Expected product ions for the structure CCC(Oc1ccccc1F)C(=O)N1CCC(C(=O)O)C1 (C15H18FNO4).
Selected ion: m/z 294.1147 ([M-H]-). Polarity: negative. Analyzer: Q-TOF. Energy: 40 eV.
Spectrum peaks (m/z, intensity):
M/Z | int | Annotation
:-: | :-: | :-:
91.020 | 0.04 | 
92.051 | 0.05 | C6H6N-
107.038 | 0.06 | C6H5NO-
108.046 | 0.16 | C6H6NO-
110.042 | 0.09 | 
111.026 | 1.00 | C6H4FO-
114.056 | 0.05 | C5H8NO2-
118.030 | 0.06 | C7H4NO-
146.025 | 0.11 | C8H4NO2-
148.077 | 0.12 | C9H10NO-
176.072 | 0.08 | 
201.079 | 0.02 | C12H11NO2-
